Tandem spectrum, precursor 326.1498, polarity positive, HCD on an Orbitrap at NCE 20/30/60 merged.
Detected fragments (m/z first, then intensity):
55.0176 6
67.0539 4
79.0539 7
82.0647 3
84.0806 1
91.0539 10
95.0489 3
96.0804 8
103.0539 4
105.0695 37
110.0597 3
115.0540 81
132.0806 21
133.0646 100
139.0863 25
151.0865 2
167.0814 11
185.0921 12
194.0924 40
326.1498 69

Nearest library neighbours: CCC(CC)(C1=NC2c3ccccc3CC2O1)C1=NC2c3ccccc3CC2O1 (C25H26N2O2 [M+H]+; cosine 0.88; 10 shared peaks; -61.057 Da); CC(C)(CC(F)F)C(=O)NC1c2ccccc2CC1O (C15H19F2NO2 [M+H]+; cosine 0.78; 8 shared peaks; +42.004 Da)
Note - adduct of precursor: [M+H-H2O]+
What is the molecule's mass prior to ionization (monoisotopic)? 343.1532
Molecular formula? C18H21N3O4
Which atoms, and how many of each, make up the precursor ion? C18H20N3O3+
Main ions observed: 194.0924 C9H12N3O2+; 133.0646 C9H9O+; 115.0540 C9H7+
Neutral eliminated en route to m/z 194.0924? C9H8O
SMILES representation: O=C(CN1C(=O)NC2(CCCC2)C1=O)NC1c2ccccc2CC1O
